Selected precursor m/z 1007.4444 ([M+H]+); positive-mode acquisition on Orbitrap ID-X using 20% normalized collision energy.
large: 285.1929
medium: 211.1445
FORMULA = C43H66N12O12S2
RDBE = 17
CLASS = Organic acids and derivatives > Carboxylic acids and derivatives > Amino acids, peptides, and analogues
SMILES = CCC(C)C1NC(=O)C(Cc2ccc(O)cc2)NC(=O)C(N)CSSCC(C(=O)N2CCCC2C(=O)NC(CC(C)C)C(=O)NCC(N)=O)NC(=O)C(CC(N)=O)NC(=O)C(CCC(N)=O)NC1=O
NAME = oxystin
REPORTED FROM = Oxystelma esculentum
